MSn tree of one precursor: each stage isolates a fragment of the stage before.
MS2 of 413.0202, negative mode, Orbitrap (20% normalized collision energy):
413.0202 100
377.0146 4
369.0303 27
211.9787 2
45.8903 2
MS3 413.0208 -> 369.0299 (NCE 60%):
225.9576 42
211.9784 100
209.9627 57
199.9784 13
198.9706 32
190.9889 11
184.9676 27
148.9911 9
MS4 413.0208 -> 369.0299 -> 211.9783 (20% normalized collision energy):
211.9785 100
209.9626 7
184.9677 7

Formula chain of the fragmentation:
C19H11Cl2N4O3- -(CO2)-> C18H11Cl2N4O-
Q: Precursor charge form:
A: [M-H]-
Q: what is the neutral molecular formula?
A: C19H12Cl2N4O3
Q: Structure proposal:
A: Cc1[nH]n(-c2nc3c(Cl)c(Cl)ccc3[nH]2)c(=O)c1C1OC(=O)c2ccccc21
